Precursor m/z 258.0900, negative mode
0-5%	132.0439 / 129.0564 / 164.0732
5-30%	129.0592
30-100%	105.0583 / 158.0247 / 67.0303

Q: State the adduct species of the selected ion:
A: [M-H]-
Q: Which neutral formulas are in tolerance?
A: C7H15F2N3O5 (-2.7 ppm), C13H13N3O3 (+6.1 ppm), C10H14F5NO (-8.8 ppm), C18H13NO (-9.4 ppm); 22 CHNOPSFCl formulas within 10 ppm
Q: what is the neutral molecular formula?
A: C13H13N3O3
Q: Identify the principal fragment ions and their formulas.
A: 158.0247 C9H4NO2-, 105.0583 C7H7N-, 67.0303 C3H3N2-
Q: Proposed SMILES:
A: COC(=O)Cc1cccc(NC(=O)c2cc[nH]n2)c1
Q: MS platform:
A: Bruker timsTOF Pro 2
Q: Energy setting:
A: 60 eV
Q: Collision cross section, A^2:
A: 164.8
